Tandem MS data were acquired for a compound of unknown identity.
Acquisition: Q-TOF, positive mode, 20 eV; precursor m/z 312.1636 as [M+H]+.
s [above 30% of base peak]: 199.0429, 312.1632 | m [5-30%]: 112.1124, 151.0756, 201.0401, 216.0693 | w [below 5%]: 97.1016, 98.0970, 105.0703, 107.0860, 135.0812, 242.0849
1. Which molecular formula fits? C16H25NO3S
2. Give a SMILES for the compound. C1CCC(C)N(S(=O)(=O)c2cc(C)c(C)cc2OC)C1C
3. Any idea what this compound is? 1-(2-methoxy-4,5-dimethylbenzenesulfonyl)-2,6-dimethylpiperidine
